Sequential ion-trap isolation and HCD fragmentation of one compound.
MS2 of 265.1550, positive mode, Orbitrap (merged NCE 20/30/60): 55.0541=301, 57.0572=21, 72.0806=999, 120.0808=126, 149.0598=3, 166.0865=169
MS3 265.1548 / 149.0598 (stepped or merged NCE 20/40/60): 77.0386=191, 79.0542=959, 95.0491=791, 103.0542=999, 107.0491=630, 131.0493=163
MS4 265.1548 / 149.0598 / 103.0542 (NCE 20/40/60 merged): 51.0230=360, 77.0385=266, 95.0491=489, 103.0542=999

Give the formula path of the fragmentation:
C14H21N2O3+, minus C5H12N2O gives C9H9O2+, minus CH2O2 gives C8H7+
Precursor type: [M+H]+. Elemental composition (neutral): C14H20N2O3. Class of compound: Amino acids, peptides, and analogues. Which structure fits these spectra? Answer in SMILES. CC(C)C(N)C(=O)NC(Cc1ccccc1)C(=O)O. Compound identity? H-val-phe-oh.
